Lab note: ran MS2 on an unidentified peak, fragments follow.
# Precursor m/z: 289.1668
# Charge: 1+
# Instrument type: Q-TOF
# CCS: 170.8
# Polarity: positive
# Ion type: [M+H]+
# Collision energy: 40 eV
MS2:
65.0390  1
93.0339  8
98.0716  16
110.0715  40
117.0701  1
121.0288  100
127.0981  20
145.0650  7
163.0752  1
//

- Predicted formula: C15H20N4O2
- Structure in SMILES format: O=C(NCCc1nncn1C)c1ccccc1OC(C)C
